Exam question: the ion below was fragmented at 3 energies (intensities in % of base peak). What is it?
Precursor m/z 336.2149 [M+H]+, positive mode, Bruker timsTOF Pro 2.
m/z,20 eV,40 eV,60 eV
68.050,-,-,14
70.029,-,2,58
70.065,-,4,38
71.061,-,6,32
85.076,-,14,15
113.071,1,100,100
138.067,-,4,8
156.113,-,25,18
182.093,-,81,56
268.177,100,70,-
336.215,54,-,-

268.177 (C12H22N5O2+) dominates at low energy and 113.071 (C5H9N2O+) at high energy.
Major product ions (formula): 268.177 C12H22N5O2+, 182.093 C8H12N3O2+, 156.113 C7H14N3O+, 113.071 C5H9N2O+, 85.076 C4H9N2+, 71.061 C3H7N2+, 70.065 C4H8N+, 70.029 C3H4NO+
Predicted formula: C15H25N7O2
Suggested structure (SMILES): O=C(NCCn1ccnc1)N1CCN(C(=O)N2CCNCC2)CC1
